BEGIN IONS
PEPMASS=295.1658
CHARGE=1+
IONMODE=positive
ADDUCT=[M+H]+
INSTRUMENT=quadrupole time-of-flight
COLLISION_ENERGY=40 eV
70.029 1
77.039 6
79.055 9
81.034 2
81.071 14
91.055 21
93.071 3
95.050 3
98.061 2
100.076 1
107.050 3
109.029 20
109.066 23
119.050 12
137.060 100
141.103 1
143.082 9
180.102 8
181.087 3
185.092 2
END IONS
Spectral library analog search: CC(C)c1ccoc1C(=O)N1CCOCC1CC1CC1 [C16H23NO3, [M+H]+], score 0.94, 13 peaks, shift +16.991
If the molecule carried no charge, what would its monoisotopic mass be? 294.1580
Formula: C15H22N2O4
Elemental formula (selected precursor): C15H23N2O4+
Canonical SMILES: CC(=O)NCC1CN(C(=O)c2occc2C(C)C)CCO1
